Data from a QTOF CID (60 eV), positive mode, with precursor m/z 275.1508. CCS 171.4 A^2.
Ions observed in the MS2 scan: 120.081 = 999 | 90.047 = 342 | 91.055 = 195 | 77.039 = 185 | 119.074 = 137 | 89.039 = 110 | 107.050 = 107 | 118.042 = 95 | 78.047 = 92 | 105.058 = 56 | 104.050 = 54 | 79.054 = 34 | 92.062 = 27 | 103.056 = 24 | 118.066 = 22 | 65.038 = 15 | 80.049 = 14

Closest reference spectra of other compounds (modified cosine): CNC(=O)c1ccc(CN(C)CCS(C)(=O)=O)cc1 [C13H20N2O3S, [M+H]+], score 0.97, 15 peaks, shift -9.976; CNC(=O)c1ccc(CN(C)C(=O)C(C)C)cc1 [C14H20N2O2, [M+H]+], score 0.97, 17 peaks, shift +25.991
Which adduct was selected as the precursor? [M+H]+
MolecularFormula: C14H18N4O2
To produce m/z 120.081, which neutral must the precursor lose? C6H9N3O2
Diagnostic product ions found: 91.055 = benzyl/tropylium, 77.039 = phenyl
Tentative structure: CCCc1nnc(NCc2ccc(C(=O)NC)cc2)o1
What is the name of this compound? N-methyl-4-{[(5-propyl-1,3,4-oxadiazol-2-yl)amino]methyl}benzamide
